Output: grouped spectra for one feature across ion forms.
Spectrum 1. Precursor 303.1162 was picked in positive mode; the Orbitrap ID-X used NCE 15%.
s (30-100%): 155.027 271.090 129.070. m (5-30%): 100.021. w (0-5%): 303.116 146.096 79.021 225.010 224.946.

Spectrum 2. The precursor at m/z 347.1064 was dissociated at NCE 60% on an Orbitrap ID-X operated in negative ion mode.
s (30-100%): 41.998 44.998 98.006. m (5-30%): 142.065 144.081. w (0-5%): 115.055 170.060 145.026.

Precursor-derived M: 302.1089 from 303.1162 as [M+H]+, 302.1082 from 347.1064 as [M+HCOO]-.
- Molecular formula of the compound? C16H18N2O2S
- Fragmentation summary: from the [M+H]+ precursor, 271.090 C15H15N2OS+, 155.027 C6H7N2OS+, 129.070 C10H9+, 100.021 C4H6NS+
- SMILES: COC1(CNC(=O)Nc2cccs2)Cc2ccccc2C1
